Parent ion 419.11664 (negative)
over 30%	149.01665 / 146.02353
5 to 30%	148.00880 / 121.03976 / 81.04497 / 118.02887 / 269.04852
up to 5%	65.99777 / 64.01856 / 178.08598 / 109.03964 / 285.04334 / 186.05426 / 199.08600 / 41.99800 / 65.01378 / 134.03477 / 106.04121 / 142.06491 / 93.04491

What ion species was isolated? [M+Cl]-. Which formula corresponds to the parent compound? C24H20N2O3. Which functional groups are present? amide, benzene ring. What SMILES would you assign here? CCOc1cccc2cc(C(N)=O)c(=Nc3ccc(-c4ccccc4)cc3)oc12. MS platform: Orbitrap ID-X. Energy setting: NCE 45.
